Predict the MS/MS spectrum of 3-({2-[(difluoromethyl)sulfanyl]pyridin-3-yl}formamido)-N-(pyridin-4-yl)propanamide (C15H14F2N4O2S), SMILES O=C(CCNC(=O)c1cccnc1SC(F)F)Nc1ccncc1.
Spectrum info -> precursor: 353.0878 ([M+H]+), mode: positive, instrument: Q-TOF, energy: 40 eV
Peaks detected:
(78.0341 3)
(95.0607 100)
(96.0449 15)
(107.0609 4)
(121.0405 4)
(124.0200 3)
(138.0015 16)
(149.0717 22)
(165.0124 2)
(167.0281 6)
(170.0080 2)
(185.0183 3)
(187.9986 52)
(239.0301 2)
Ion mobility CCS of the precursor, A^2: 176.3
